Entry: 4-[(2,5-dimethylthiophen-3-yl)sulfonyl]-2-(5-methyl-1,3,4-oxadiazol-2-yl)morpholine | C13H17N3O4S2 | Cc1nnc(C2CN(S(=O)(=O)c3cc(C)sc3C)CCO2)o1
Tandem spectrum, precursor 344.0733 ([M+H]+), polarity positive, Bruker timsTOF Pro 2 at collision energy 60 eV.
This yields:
W (up to 5%): 114.0420 [C4H6N2O2+] 109.0092 [C6H5S+] 90.9674 84.0451 [C4H6NO+]. M (5 to 30%): 138.0668 [C6H8N3O+] 99.0263 [C5H7S+] 98.0185 [C5H6S+] 97.0109 [C5H5S+] 85.0403 [C3H5N2O+] 85.0111 82.9949 70.9954 65.0388. S (over 30%): 127.0221 111.0268 [C6H7S+] 78.0466 77.0389 67.0547.
CCS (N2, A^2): 172.2
